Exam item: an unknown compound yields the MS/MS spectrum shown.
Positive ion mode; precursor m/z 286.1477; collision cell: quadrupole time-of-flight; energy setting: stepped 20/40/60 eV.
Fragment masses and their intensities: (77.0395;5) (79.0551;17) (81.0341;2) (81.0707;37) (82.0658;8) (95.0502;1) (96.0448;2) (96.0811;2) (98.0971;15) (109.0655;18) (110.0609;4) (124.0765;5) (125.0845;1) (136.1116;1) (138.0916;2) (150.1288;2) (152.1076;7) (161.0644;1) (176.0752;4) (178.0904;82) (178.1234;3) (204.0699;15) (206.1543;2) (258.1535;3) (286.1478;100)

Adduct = [M+H]+
Formula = C14H23NO3S
Smiles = CS(=O)(=O)CC1CCN(C(=O)C2CC2C2CC2)CC1
Name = 1-[(1R,2S)-[1,1'-bi(cyclopropane)]-2-carbonyl]-4-(methanesulfonylmethyl)piperidine
